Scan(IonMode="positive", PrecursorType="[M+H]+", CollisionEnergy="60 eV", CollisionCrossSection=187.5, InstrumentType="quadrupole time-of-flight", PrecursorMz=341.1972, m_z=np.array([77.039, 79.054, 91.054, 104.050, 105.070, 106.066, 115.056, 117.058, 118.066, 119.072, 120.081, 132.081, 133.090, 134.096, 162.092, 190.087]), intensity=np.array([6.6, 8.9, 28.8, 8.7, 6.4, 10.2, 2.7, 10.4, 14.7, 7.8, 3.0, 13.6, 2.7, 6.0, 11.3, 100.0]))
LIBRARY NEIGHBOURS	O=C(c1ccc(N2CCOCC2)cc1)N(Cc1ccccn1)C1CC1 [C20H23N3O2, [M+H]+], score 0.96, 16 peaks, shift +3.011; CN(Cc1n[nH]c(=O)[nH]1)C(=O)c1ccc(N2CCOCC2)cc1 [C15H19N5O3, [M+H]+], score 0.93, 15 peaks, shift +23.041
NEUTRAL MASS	340.1899
CANDIDATE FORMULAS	C19H24N4O2 (0.0 ppm), C14H27F3N4S (-2.7 ppm), C13H30Cl2N6 (-2.9 ppm), C18H28O6 (+3.9 ppm); 35 CHNOPSFCl formulas within 10 ppm
FORMULA	C19H24N4O2
PRECURSOR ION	C19H25N4O2+
DIAGNOSTIC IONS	77.039 = phenyl
GROUPS	amide, aniline nitrogen, benzene ring, morpholine, pyrrolidine, pyrazole
SMILES	C(=O)(c1ccc(N2CCOCC2)cc1)N1CCCC1Cn1cccn1
